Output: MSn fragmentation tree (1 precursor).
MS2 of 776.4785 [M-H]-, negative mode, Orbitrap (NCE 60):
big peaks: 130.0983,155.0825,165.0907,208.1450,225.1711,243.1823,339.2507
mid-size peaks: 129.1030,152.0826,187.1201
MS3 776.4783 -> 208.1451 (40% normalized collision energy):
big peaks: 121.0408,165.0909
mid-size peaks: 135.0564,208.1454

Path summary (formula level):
C36H62N11O8- -(C25H44N8O7)-> C11H18N3O-
Q: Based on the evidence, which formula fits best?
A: C36H63N11O8
Q: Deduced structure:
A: CCC(C)C(NC(=O)C(CC(C)C)NC(=O)c1ccco1)C(=O)NCC(=O)NC(CCCN=C(N)N)C(=O)NC(CC(C)C)C(=O)NC(CCCN)C(N)=O
Q: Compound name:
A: 2-furoyl-LIGRLO-amide
